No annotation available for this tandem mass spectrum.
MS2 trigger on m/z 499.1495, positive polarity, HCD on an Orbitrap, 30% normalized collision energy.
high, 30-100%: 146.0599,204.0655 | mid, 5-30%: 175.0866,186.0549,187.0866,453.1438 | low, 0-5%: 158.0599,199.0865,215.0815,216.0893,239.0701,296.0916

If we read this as [M+H]+, the neutral should be 499.1495 - 1.0073 = 498.1422 Da.
Q: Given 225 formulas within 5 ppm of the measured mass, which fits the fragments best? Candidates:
C18H20F2N8O7 -0.2 ppm, 100%
C20H26N4O9S +0.3 ppm, 100%
C20H23F5N2O7 -0.6 ppm, 100%
C28H22N2O7 -1.0 ppm, 100%
Parsimony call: C28H22N2O7 (-1.0 ppm, RDBE 19) beats C18H20F2N8O7, which covers the fragments equally but needs more heteroatom kinds.
Fragment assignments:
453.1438 C27H21N2O5+, loss of formic acid (or H2O + CO) (CH2O2)
216.0893 C12H12N2O2+, loss of C16H11O5
215.0815 C12H11N2O2+, loss of C16H12O5
204.0655 C11H10NO3+, loss of C17H13NO4
187.0866 C11H11N2O+, loss of C17H12O6
186.0549 C11H8NO2+, loss of C17H15NO5
175.0866 C10H11N2O+, loss of C18H12O6
158.0599 C10H8NO+, loss of C18H15NO6
146.0599 C9H8NO+, loss of C19H15NO6
Identity: EiM07-29406, C28H22N2O7, structure O=C(COc1ccc2c(-c3ccccc3)cc(=O)oc2c1)NC(Cc1c[nH]c2ccc(O)cc12)C(=O)O.
Other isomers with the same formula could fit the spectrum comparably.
